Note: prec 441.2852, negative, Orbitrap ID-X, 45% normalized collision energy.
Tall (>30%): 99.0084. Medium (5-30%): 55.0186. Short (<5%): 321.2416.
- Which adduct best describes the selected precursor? [M-H]-
- Neutral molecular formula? C24H42O7
- Parent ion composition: C24H41O7-
- What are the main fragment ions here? 99.0084 C4H3O3-, 55.0186 C3H3O-
- What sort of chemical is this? Prenol lipids / Diterpenoids
- What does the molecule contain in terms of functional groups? carboxylic acid; ester; alcohol
- Structure, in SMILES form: CC(CCOC(=O)CCC(=O)O)CCC1(C)C(C)CCC2(C)C1CC(O)C(O)C2(C)O
